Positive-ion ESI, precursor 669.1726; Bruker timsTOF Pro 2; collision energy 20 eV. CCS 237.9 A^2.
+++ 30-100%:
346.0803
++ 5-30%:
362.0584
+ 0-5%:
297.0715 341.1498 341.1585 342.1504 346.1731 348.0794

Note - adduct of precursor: [2M+Na]+
Which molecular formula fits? C12H16F3N3O2S
